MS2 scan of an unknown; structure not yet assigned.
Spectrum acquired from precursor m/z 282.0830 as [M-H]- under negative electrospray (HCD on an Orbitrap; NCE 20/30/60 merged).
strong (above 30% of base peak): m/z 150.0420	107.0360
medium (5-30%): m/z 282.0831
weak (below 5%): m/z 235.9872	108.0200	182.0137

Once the [M-H]- adduct is accounted for, M = 282.0830 + 1.0073 = 283.0903 Da.
Within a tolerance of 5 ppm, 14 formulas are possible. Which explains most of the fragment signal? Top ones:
C11H14FN5OS -0.1 ppm, 97%
C8H12F3N5O3 +3.7 ppm, 28%
C10H13N5O5 -4.9 ppm, 96%
Fragment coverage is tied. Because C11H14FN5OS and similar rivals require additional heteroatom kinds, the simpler C10H13N5O5 is chosen (-4.9 ppm; RDBE 7).
Fragment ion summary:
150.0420 C5H4N5O-, loss of an anhydropentose (C5H8O4)
107.0360 C4H3N4-, loss of C6H9NO5
Fragmentation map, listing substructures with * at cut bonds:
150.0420 *n1cnc2c(N)[nH]c(=O)nc21
Solution: isoguanosine (C10H13N5O5), SMILES Nc1[nH]c(=O)nc2c1ncn2C1OC(CO)C(O)C1O.
Compound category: Nucleosides, nucleotides, and analogues > Purine nucleosides
